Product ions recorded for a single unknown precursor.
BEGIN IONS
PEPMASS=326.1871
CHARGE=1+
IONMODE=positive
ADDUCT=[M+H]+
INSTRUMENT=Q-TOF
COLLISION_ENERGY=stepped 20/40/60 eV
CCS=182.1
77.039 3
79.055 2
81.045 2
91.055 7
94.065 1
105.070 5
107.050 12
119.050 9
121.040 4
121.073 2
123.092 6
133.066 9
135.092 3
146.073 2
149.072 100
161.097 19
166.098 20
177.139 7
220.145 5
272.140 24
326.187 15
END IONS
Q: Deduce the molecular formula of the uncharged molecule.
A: C19H23N3O2
Q: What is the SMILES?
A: O=C(NCc1ccccc1OCC1CC1)c1cnn2c1CCCC2
